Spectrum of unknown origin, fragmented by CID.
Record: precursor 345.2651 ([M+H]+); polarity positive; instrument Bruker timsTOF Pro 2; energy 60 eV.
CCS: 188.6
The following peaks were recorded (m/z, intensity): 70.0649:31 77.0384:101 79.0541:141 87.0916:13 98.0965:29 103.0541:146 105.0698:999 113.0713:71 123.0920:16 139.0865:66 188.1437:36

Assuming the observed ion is [M+H]+, M is 345.2651 - 1.0073 = 344.2578 Da.
My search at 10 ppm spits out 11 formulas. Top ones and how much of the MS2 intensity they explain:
C20H32N4O +0.6 ppm, 100%
C17H33FN4O2 -2.7 ppm, 22%
C18H37N2O2P -4.2 ppm, 22%
C13H29FN10 +5.1 ppm, 81%
C17H36N4OS -9.2 ppm, 22%
Looks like C20H32N4O is the answer: fragments fit, +0.6 ppm, RDBE 7.
Given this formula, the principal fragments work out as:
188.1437 C13H18N+, loss of C7H15N3O
139.0865 C7H11N2O+, loss of C13H22N2
113.0713 C5H9N2O+, loss of C15H24N2
105.0698 C8H9+, loss of C12H24N4O
103.0541 C8H7+, loss of C12H26N4O
79.0541 C6H7+, loss of C14H26N4O
77.0384 C6H5+, loss of C14H28N4O; phenyl
70.0649 C4H8N+, loss of C16H25N3O; pyrrolinium (proline/pyrrolidine immonium)
Fragment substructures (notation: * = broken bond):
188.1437 *C1CCN(CCc2ccccc2)CC1
139.0865 *C(=O)N1CCC(N(C)C)C1
113.0713 *NC(=O)N1CCC(*)C1
105.0698 *CCc1ccccc1
This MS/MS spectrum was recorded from CN(C)C1CCN(C(=O)NC2CCN(CCc3ccccc3)CC2)C1, which has the formula C20H32N4O.
